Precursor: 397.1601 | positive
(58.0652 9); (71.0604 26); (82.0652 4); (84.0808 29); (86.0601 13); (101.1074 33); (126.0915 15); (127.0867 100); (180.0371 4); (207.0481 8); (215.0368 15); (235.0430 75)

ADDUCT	[M+H]+
CANDIDATE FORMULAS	C9H21ClF4N10O (+1.0 ppm), C17H19F3N6O2 (+1.7 ppm), C21H27Cl2FN2 (-1.8 ppm); 66 CHNOPSFCl formulas within 5 ppm
FORMULA	C17H19F3N6O2
SMILES	CC(=O)N1CCN(C(=O)Nc2ccn(-c3ncccc3C(F)(F)F)n2)C(C)C1
INSTRUMENT	Orbitrap ID-X
COLLISION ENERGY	NCE 60%
